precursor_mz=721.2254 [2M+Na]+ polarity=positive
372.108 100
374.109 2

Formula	C18H15N5O3
Instrument	Bruker timsTOF Pro 2
Collision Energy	20 eV
Ccs	271.1
